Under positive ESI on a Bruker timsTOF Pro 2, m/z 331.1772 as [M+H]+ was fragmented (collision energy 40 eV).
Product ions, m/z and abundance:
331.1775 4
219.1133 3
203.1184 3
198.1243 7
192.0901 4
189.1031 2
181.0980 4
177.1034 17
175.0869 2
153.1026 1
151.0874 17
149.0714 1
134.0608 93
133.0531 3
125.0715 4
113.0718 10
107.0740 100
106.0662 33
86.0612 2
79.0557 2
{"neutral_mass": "330.1692", "precursor_ion": "C17H23N4O3+", "formula": "C17H22N4O3", "rdbe": "9", "groups": "amide, pyridine, pyrazole", "smiles": "CCn1cc(OC2COCC2NC(=O)Cc2cccnc2C)cn1"}
